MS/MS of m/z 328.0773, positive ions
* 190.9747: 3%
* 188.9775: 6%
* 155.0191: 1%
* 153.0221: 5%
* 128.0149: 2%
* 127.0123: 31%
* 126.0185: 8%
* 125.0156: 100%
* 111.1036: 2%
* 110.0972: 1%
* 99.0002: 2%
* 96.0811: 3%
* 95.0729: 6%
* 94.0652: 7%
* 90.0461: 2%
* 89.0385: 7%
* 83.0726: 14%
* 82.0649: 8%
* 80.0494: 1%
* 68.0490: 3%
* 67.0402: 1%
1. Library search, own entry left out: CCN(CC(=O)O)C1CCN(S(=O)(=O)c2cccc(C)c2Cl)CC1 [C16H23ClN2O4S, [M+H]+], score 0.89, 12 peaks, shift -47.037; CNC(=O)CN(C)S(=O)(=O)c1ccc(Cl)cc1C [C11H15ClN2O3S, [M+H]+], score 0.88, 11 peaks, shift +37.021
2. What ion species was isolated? [M+H-NH3]+
3. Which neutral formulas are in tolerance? C12H15F2N6O2P (+1.0 ppm), C15H21ClN2O3S (+1.3 ppm), C19H18FO3P (-3.4 ppm), C18H14F6 (-9.9 ppm); 95 CHNOPSFCl formulas within 10 ppm
4. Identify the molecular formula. C15H21ClN2O3S
5. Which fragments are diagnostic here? 125.0156 = chlorobenzyl
6. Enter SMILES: Cc1cc(Cl)ccc1S(=O)(=O)N1CCCC(CC(N)=O)CC1
7. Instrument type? Bruker timsTOF Pro 2
8. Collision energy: 40 eV
9. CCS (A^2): 168.6
